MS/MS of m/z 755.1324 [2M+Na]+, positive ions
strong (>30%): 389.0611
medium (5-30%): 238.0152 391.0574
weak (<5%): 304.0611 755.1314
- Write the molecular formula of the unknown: C16H18N2O4S2
- Precursor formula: C32H36N4NaO8S4+
- Assigned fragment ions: 304.0611 C13H15NNaO4S+, 238.0152 C8H9NNaO4S+
- Structure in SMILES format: O=S(=O)(NC1(c2nccs2)CCCC1)c1ccc2c(c1)OCCO2
- Instrument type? Bruker timsTOF Pro 2
- Which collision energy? stepped 20/40/60 eV
- CCS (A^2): 265.6
